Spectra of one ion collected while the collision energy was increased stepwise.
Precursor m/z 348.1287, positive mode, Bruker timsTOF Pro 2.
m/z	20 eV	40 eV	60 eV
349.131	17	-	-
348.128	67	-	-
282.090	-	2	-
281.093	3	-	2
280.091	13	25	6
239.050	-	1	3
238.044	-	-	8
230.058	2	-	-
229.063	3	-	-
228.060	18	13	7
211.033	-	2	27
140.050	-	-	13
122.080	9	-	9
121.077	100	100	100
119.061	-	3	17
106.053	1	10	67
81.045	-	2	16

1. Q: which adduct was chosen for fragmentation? [M+H]+
2. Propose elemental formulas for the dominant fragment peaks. 280.091 C16H14N3S+, 228.060 C12H10N3S+, 211.033 C12H7N2S+, 121.077 C7H9N2+, 119.061 C7H7N2+, 106.053 C6H6N2+, 81.045 C4H5N2+
3. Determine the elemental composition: C19H17N5S
4. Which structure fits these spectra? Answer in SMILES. c1ccc(-c2csc3ncnc(N4CCCC4c4ncc[nH]4)c23)cc1
